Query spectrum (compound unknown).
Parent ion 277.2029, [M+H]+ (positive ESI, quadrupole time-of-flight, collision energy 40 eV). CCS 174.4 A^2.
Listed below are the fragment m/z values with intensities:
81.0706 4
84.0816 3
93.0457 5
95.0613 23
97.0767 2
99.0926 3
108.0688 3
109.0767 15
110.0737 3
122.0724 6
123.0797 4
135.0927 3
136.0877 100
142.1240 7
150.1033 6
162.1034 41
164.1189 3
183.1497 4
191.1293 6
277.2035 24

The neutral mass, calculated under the [M+H]+ assumption, is 277.2029 - 1.0073 = 276.1956 Da.
With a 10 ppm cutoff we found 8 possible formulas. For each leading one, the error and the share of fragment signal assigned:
C12H25FN4O2 -1.9 ppm, 11%
C15H24N4O +2.2 ppm, 100%
C13H29N2O2P -3.8 ppm, 11%
C8H21FN10 +7.8 ppm, 46%
C12H28N4OS -10.0 ppm, 11%
Only C15H24N4O explains m/z 142.1240, assigning it to C8H16NO+; C8H21FN10 does not.
Looks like C15H24N4O is the answer: fragments fit, +2.2 ppm, RDBE 6.
Peak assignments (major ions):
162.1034 C9H12N3+, loss of C6H13NO
142.1240 C8H16NO+, loss of C7H9N3
136.0877 C7H10N3+, loss of C8H15NO
109.0767 C6H9N2+, loss of C9H16N2O
95.0613 C5H7N2+, loss of C10H18N2O
Note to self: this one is Cc1nccc(N2CCN(CCC3CCCO3)CC2)n1, C15H24N4O.
Positional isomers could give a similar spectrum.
